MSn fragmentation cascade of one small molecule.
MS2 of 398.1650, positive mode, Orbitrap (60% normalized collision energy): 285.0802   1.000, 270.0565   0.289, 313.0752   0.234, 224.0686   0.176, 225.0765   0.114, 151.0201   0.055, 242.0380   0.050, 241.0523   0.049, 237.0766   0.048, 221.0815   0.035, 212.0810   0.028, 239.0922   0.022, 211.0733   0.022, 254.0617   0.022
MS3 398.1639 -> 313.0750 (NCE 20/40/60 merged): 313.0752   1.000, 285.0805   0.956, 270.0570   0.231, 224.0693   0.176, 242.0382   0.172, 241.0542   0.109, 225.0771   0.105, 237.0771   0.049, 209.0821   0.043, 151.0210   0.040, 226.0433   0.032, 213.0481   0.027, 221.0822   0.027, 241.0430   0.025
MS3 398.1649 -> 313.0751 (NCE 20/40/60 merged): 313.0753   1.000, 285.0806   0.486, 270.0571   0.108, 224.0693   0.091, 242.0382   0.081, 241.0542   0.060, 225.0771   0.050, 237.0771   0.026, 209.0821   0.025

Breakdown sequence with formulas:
C20H24N5O2S+ -(C5H11N)-> C15H13N4O2S+
C20H24N5O2S+ -(C5H11N)-> C15H13N4O2S+
{"adduct": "[M+H]+", "formula": "C20H23N5O2S", "smiles": "c1(C)nnc(SCC(=O)N2CCCCC2)c2c1cnn2-c1ccccc1OC"}
